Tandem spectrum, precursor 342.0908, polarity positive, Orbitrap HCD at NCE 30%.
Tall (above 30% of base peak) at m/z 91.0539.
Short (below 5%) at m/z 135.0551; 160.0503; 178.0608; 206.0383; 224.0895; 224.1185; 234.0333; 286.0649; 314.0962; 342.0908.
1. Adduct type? [M+H]+
2. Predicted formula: C17H15N3O3S
3. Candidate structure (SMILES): Cc1ccn2c(=O)nc(SCC(=O)OCc3ccccc3)nc2c1
